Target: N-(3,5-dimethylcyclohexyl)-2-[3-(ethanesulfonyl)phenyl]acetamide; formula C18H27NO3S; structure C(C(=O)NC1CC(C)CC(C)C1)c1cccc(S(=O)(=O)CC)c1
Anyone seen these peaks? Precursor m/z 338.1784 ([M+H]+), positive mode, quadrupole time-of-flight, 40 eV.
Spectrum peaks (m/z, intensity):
<pre>
211.0427,19 <C10H11O3S+>
185.0460,6
183.0481,100 <C9H11O2S+>
183.0120,6 <C8H7O3S+>
165.0012,3 <C8H5O2S+>
155.0166,8 <C7H7O2S+>
118.0421,30 <C8H6O+>
111.1170,3 <C8H15+>
91.0544,5 <C7H7+>
90.0470,4 <C7H6+>
69.0702,20 <C5H9+>
</pre>
Ion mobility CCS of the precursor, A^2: 188.9
